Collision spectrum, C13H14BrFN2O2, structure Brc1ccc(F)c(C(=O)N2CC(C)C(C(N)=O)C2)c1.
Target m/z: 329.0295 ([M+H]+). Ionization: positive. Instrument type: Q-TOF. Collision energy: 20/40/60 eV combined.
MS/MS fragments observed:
[94.022:7 "C6H3F+" / 172.940:31 "C6H3BrF+" / 200.935:100 "C7H3BrFO+" / 312.004:27 "C13H12BrFNO2+" / 329.030:19 "C13H15BrFN2O2+"]
CCS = 163.2
